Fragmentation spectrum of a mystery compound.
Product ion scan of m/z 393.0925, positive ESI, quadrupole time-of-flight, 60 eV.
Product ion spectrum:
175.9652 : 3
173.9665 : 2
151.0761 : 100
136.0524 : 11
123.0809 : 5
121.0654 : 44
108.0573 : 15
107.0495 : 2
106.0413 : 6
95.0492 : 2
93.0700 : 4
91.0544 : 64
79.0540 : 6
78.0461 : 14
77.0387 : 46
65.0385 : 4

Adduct [M+H]+ -> M = 393.0925 - 1.0073 = 392.0852 Da
Allowing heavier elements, C17H21BrN4O2 fits at +1.1 ppm (RDBE 9).
Reading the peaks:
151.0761 C9H11O2+, loss of C8H11BrN4
121.0654 C8H9O+, loss of C9H13BrN4O
108.0573 C5H6N3+, loss of C12H16BrNO2
91.0544 C7H7+, loss of C10H15BrN4O2; benzyl/tropylium
77.0387 C6H5+, loss of C11H17BrN4O2; phenyl
Compound: COc1cc(CN2CCC(Nc3ncc(Br)cn3)C2)cc(OC)c1; Formula: C17H21BrN4O2
Similar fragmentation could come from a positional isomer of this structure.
